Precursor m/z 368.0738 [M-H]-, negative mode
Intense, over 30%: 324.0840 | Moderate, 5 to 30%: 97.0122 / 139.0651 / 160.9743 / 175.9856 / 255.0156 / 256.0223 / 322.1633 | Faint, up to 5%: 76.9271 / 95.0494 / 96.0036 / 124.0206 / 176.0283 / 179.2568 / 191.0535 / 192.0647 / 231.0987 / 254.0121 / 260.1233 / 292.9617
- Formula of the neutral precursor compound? C15H19N3O4S2
- Which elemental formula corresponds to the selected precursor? C15H18N3O4S2-
- Top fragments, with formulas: 324.0840 C14H18N3O2S2-, 256.0223 C9H10N3O2S2-, 175.9856 C5H6NO2S2-, 160.9743 C5H5O2S2-, 97.0122 C5H5S-
- List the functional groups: carboxylic acid, sulfonamide, thiophene, pyrazole
- Which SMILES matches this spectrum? Cc1sc(C(=O)O)cc1S(=O)(=O)Nc1cc(C)n(C(C)C2CC2)n1
- Instrument: Bruker timsTOF Pro 2
- Which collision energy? stepped 20/40/60 eV
- CCS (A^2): 259.8
